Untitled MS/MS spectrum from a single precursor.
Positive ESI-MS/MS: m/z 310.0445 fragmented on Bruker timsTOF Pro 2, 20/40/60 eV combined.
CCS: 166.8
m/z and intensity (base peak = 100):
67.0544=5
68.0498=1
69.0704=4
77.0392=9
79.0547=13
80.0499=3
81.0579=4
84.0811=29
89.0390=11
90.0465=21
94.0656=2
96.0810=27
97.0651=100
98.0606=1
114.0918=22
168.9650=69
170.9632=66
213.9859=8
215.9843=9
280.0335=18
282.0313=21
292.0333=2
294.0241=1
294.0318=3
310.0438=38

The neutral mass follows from [M+H-H2O]+ as 310.0445 + 17.0033 = 327.0478 Da.
Elemental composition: C14H18BrNO3, +2.4 ppm, RDBE 6.
Breaking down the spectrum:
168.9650 C7H6Br+, loss of C7H11NO2
114.0918 C6H12NO+, loss of C8H5BrO
97.0651 C6H9O+, loss of C8H8BrNO
96.0810 C6H10N+, loss of C8H7BrO2
84.0811 C5H10N+, loss of C9H7BrO2
Annotation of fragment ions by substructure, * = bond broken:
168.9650 *Cc1ccc(Br)cc1
114.0918 *NCC1(*)CCOCC1
97.0651 *CC1(*)CCOCC1
Everything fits 2-(4-bromophenyl)-N-[(4-hydroxyoxan-4-yl)methyl]acetamide, C14H18BrNO3, SMILES O=C(Cc1ccc(Br)cc1)NCC1(O)CCOCC1.
